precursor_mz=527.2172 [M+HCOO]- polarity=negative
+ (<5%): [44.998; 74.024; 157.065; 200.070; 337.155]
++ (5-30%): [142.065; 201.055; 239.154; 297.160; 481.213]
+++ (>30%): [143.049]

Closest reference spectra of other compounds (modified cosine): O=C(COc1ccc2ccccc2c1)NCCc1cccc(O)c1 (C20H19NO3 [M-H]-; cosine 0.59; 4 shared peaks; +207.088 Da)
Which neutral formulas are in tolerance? C24H41Cl2FO2S (+0.3 ppm), C26H26N8O2 (+2.3 ppm), C19H36Cl2N6O4 (+3.1 ppm), C30H30N2O4 (-3.2 ppm); 116 CHNOPSFCl formulas within 5 ppm
What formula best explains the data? C30H30N2O4
Identify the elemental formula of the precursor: C31H31N2O6-
Structure, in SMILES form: O=C(COc1ccc2ccccc2c1)NC1CCCCC1NC(=O)COc1ccc2ccccc2c1
MS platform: Orbitrap ID-X
CE: NCE 15/20/60 merged
